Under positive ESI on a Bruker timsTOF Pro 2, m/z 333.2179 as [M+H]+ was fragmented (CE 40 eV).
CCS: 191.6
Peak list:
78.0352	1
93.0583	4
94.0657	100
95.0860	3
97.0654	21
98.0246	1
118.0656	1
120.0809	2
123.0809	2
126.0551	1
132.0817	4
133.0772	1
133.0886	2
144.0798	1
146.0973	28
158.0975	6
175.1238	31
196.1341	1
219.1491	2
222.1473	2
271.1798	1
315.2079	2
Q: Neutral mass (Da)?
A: 332.2100
Q: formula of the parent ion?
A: C19H29N2O3+
Q: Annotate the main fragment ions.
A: 175.1238 C11H15N2+, 158.0975 C11H12N+, 146.0973 C10H12N+, 97.0654 C6H9O+, 94.0657 C6H8N+
Q: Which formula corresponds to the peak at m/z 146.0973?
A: C10H12N+
Q: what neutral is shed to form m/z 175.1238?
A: C8H14O3
Q: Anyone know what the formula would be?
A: C19H28N2O3
Q: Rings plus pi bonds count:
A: 7
Q: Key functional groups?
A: amide; alcohol; pyridine; piperidine
Q: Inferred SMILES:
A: CC1OC(C)C(C(=O)N2CCC(O)(Cc3ccncc3)CC2)C1C
